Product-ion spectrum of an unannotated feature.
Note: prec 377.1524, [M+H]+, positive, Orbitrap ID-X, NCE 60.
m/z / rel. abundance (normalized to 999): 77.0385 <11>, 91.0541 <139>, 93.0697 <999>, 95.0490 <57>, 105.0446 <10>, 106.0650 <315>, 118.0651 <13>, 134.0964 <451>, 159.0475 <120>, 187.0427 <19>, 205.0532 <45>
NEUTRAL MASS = 376.1457
PRECURSOR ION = C19H25N2O4S+
FRAGMENTS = 134.0964 C9H12N+, 106.0650 C7H8N+, 93.0697 C7H9+
DIAGNOSTIC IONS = 91.0541 = benzyl/tropylium
FORMULA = C19H24N2O4S
RDBE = 9
GROUPS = amide, benzene ring
SMILES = O=C(NCC(=O)N1CCCc2ccccc21)C1CC12CCS(=O)(=O)CC2
